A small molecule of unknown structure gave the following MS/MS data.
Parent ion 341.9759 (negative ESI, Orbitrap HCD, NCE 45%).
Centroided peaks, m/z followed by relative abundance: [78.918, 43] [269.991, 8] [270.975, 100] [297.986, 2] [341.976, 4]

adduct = [M-H]-
formula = C16H10BrNO3
smiles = O=C1NC(=O)C(c2ccc(-c3ccc(Br)cc3)cc2)=C1O
